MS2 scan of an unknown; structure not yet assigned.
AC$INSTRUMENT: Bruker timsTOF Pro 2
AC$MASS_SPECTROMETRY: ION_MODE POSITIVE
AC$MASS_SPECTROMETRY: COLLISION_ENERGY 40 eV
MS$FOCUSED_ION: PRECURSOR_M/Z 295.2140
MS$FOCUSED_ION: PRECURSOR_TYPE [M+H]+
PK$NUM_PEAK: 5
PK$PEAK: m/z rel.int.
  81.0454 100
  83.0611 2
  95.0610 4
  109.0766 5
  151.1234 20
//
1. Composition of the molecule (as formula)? C15H26N4O2
2. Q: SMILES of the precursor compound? CCC(CC)n1ccc(CN2CC(OC)CC2C(N)=O)n1
